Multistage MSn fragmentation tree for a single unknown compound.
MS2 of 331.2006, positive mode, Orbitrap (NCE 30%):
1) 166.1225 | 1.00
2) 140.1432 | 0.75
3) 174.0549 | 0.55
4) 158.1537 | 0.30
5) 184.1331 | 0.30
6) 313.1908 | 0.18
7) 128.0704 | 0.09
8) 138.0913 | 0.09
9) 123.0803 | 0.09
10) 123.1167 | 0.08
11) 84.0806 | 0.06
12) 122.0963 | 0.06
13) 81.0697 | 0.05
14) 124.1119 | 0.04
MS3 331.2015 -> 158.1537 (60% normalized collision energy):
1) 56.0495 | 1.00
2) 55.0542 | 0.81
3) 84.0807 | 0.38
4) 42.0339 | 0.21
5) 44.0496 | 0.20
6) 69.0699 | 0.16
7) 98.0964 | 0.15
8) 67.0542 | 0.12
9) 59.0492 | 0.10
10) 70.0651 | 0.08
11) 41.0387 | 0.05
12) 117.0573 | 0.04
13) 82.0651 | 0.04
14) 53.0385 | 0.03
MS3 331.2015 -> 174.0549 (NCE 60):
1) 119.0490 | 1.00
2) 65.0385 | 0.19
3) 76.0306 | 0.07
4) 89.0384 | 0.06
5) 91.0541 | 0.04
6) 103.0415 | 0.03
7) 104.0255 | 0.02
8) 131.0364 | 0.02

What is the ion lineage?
C19H27N2O3+ -(C10H7NO2)-> C9H20NO+
C19H27N2O3+ -(C9H19NO)-> C10H8NO2+
Which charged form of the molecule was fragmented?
[M+H]+
Best-fit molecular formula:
C19H26N2O3
What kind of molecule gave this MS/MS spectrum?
Indolecarboxylic acids and derivatives
Best-matching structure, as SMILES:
COc1ccc2[nH]c(C(=O)N3CCC(CC(C)(C)O)CC3)cc2c1
